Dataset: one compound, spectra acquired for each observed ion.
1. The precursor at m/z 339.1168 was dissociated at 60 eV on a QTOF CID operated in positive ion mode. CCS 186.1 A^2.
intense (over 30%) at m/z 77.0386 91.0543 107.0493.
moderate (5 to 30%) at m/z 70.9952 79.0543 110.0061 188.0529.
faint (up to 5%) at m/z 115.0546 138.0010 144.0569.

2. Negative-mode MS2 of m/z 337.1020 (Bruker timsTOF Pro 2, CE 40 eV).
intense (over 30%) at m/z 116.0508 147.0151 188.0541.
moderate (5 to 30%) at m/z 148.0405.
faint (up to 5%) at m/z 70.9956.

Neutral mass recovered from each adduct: 338.1095 from 339.1168 as [M+H]+, 338.1093 from 337.1020 as [M-H]-.
Suggest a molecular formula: C19H18N2O2S. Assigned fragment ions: from the [M-H]- precursor, 188.0541 C11H10NS-; 148.0405 C8H6NO2-; 116.0508 C8H6N-. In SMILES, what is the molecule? C(C(=O)NCc1cccc(O)c1)c1csc(Cc2ccccc2)n1.
